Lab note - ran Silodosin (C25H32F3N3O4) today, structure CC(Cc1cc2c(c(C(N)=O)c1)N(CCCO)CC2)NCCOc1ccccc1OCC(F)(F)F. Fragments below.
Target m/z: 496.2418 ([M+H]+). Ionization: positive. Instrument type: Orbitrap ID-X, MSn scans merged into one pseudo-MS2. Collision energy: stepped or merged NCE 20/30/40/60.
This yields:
261.1593/100.0%
244.1328/51.5%
200.1069/30.5%
172.1119/28.6%
201.1020/19.5%
159.1040/16.7%
70.0650/12.9%
204.1017/12.8%
262.1046/11.7%
158.0962/8.4%
216.1017/7.7%
479.2148/7.2%
170.0964/5.9%
172.0756/5.7%
198.1275/5.6%
496.2412/5.6%
